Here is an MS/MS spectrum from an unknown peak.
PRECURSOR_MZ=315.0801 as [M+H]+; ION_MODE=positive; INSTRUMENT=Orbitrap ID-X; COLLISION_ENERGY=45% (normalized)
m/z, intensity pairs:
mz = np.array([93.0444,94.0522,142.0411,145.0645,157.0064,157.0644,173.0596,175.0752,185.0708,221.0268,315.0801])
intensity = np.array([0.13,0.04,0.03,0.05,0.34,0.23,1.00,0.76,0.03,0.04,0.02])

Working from [M+H]+: M = 315.0801 - 1.0073 = 314.0728 Da.
Candidate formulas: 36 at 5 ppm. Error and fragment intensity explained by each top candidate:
C8H16ClFN6O2S +0.1 ppm, 100%
C16H14N2O3S +1.0 ppm, 100%
C15H16ClFO4 +2.3 ppm, 91%
C13H15FN2O4S -2.7 ppm, 100%
Tied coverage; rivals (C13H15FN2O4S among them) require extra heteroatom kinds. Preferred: C16H14N2O3S, +1.0 ppm, RDBE 11.
Reading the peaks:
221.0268 C11H9O3S+, loss of C5H6N2
157.0064 C5H5N2O2S+, loss of C11H10O
145.0645 C10H9O+, loss of C6H6N2O2S
94.0522 C5H6N2+, loss of C11H9O3S
93.0444 C5H5N2+, loss of C11H10O3S
Structural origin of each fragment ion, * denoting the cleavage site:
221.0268 *S(=O)(=O)c1ccc(OC)c2ccccc12
157.0064 *S(=O)(=O)Nc1ccncc1
145.0645 *Oc1ccc(*)c2ccccc12
94.0522 *Nc1ccncc1
Best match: 4-methoxy-N-(pyridin-4-yl)naphthalene-1-sulfonamide (C16H14N2O3S), SMILES COc1ccc(S(=O)(=O)Nc2ccncc2)c2ccccc12
